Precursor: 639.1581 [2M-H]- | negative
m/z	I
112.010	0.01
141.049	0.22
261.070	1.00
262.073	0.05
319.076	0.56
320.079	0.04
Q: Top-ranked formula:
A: C15H16N2O4S
Q: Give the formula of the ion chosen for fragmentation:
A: C30H31N4O8S2-
Q: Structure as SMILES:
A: N(CC)(C(=O)c1ccc(OCC(=O)O)cc1)c1nc(C)cs1
Q: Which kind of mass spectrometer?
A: Bruker timsTOF Pro 2
Q: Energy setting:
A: stepped 20/40/60 eV
Q: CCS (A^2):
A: 246.0
